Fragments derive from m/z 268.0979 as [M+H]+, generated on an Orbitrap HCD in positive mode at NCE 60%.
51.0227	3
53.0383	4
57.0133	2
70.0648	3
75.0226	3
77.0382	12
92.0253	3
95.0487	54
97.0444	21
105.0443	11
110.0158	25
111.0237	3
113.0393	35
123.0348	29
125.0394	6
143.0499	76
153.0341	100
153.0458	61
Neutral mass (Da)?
267.0907
Candidate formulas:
C13H14FNO4 (-0.2 ppm), C9H19ClN3O2P (+1.1 ppm), C8H14F5NO3 (+4.6 ppm), C14H15F2NS (+4.9 ppm); 12 CHNOPSFCl formulas within 5 ppm
MolecularFormula:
C13H14FNO4
Determine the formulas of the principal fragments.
153.0341 C8H6FO2+, 113.0393 C6H6FO+, 110.0158 C6H3FO+, 97.0444 C6H6F+, 77.0382 C6H5+
Any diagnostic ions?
77.0382 = phenyl, 70.0648 = pyrrolinium (proline/pyrrolidine immonium)
SMILES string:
COc1cc(C(=O)N2CCC(C(=O)O)C2)ccc1F
